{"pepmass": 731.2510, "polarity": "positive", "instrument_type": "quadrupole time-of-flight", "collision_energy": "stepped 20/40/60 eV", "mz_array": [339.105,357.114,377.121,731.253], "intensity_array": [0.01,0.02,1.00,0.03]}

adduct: [2M+Na]+
formula: C16H17F3N4O2
